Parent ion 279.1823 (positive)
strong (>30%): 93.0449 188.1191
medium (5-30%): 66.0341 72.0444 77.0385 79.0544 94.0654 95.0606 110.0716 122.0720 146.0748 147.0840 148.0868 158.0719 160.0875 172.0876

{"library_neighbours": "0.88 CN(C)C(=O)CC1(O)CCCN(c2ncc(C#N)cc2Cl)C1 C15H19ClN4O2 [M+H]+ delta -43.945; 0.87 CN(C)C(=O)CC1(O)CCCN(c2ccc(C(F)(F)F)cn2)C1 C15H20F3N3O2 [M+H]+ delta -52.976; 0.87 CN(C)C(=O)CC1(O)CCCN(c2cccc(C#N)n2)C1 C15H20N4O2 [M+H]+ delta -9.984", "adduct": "[M+H]+", "neutral_mass": "278.1743", "formula": "C14H22N4O2", "fragments": "188.1191 C11H14N3+, 122.0720 C6H8N3+, 93.0449 C5H5N2+", "rdbe": "6", "groups": "amide, alcohol, piperidine", "smiles": "Cc1nccnc1N1CCCC(O)(CC(=O)N(C)C)C1", "instrument": "Bruker timsTOF Pro 2", "collision_energy": "60 eV", "ccs": "160.8"}
